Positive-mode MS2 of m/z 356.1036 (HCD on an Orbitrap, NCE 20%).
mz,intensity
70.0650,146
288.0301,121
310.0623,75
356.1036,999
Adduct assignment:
[M+H]+
Formulas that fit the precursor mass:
C15H27Cl2NS2 (+0.4 ppm), C14H18F4NO3P (+0.8 ppm), C16H16F3N3OS (-0.8 ppm), C11H20ClFN5O3P (-3.7 ppm); 48 CHNOPSFCl formulas within 5 ppm
Formula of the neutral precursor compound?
C16H16F3N3OS
Fragment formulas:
310.0623 C14H11F3N3S+, 288.0301 C15H8F2NOS+, 70.0650 C4H8N+
Diagnostic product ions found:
70.0650 = pyrrolinium (proline/pyrrolidine immonium)
Give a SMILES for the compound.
s1c(-c2ccc(C(F)(F)F)cc2)nc(C(=O)N2CCC(N)C2)c1C
